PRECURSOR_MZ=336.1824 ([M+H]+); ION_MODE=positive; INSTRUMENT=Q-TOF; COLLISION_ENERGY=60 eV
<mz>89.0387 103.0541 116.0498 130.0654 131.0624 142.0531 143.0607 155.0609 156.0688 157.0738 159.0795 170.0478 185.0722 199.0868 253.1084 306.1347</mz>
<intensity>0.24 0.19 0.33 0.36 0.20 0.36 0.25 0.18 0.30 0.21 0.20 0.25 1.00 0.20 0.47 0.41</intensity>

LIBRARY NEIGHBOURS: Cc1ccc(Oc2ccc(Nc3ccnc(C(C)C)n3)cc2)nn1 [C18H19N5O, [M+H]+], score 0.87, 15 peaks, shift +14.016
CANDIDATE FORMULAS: C11H23ClFN9 (+0.7 ppm), C19H21N5O (+1.5 ppm), C16H22FN5O2 (-1.9 ppm), C16H27F2NO2S (+6.2 ppm), C12H26N5O4P (+8.6 ppm); 28 CHNOPSFCl formulas within 10 ppm
FORMULA: C19H21N5O
SMILES: CCC(C)c1nccc(Nc2ccc(Oc3ccc(C)nn3)cc2)n1
